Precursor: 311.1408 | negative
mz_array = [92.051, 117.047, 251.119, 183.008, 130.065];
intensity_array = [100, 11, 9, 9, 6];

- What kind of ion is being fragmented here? [M-H]-
- Formula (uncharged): C18H20N2O3
- Precursor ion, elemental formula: C18H19N2O3-
- Fragment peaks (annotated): 251.119 C16H15N2O-, 117.047 C7H5N2-, 92.051 C6H6N-
- Resolved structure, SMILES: Cc1ncc(C(=O)O)cc1C(=O)NCc1ccc(C(C)C)cc1
- Instrument: Bruker timsTOF Pro 2
- CE: 60 eV
- Collision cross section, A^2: 191.5
